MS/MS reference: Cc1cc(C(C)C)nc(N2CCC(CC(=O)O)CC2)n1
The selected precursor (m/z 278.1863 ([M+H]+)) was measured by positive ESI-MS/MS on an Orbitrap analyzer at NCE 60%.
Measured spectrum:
intense, over 30% at m/z 216.150 [C13H18N3+], 164.119 [C9H14N3+].
moderate, 5 to 30% at m/z 201.126, 200.119 [C12H14N3+], 262.156 [C14H20N3O2+], 83.049 [C5H7O+], 122.084 [C7H10N2+], 153.102, 152.118 [C8H14N3+], 190.134 [C11H16N3+], 137.095 [C7H11N3+], 178.134 [C10H16N3+], 149.095, 81.070 [C6H9+], 136.087 [C7H10N3+], 176.119 [C10H14N3+].
